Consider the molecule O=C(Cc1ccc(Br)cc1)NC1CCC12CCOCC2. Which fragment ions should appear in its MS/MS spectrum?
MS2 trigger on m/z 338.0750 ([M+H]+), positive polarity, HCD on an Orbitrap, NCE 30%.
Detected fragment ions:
high: m/z 79.054, 81.070, 125.096, 213.986
mid: m/z 55.054, 95.085, 107.085, 142.122, 168.965, 338.075
low: m/z 43.018, 67.054, 69.070, 83.049, 97.101, 105.070
